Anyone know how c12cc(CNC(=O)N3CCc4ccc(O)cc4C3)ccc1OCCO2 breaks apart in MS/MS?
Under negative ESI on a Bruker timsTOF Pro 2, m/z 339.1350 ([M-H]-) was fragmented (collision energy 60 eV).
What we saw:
106.0418: 0.06 (C7H6O-) / 119.0506: 1.00 (C8H7O-) / 146.0605: 0.08 (C9H8NO-) / 148.0775: 0.67 (C9H10NO-)
